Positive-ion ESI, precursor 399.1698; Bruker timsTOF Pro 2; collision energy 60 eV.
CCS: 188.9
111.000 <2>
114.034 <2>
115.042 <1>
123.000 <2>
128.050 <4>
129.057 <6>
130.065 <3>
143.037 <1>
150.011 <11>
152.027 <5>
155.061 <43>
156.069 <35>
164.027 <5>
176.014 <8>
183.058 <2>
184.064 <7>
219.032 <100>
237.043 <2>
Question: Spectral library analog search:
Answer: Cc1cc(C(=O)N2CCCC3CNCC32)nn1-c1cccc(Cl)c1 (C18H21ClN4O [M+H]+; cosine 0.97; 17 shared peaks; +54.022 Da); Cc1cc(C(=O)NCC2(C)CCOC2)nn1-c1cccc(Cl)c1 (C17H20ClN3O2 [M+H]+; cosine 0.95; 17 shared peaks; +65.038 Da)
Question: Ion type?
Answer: [M+H]+
Question: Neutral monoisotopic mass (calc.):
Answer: 398.1622
Question: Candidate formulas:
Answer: C18H32Cl2O5 (-0.4 ppm), C20H23ClN6O (+0.8 ppm), C23H27O4P (-5.5 ppm); 121 CHNOPSFCl formulas within 10 ppm
Question: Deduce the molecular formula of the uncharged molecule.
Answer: C20H23ClN6O
Question: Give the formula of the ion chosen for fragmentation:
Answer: C20H24ClN6O+
Question: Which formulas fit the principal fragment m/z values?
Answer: 219.032 C11H8ClN2O+; 156.069 C10H8N2+; 155.061 C10H7N2+
Question: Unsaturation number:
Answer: 12
Question: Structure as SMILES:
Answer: CCc1nc(C2CCN(C(=O)c3cc(C)n(-c4ccccc4Cl)n3)CC2)n[nH]1
